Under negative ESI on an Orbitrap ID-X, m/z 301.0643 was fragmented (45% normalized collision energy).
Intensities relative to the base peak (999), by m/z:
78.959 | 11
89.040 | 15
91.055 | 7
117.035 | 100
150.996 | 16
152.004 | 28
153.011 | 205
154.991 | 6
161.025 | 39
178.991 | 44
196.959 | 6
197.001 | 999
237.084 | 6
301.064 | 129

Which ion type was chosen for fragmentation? [M-H]-. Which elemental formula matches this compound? C17H15ClO3. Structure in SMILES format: O=C(C=Cc1ccc(Cl)c(O)c1)OCCc1ccccc1.
